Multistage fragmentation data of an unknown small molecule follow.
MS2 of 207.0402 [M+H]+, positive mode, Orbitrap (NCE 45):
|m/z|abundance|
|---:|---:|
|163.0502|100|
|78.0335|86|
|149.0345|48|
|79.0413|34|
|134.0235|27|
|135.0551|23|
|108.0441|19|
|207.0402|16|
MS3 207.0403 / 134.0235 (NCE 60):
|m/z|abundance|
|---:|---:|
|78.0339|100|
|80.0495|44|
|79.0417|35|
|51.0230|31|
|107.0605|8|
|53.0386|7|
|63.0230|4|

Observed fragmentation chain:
C9H7N2O4+, minus C2H3NO2 gives C7H4NO2+
FORMULA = C9H6N2O4
SMILES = O=C1c2cnccc2C(=O)N1CC(=O)O
